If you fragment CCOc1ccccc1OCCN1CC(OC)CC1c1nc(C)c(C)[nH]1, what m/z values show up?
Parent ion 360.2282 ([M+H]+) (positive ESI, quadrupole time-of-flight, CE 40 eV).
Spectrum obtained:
strong (>30%): 94.066 [C6H8N+] 97.078 [C5H9N2+] 232.134 [C14H18NO2+] 264.160 [C15H22NO3+]
medium (5-30%): 96.082 [C6H10N+] 122.097 [C8H12N+] 137.060 [C8H9O2+]
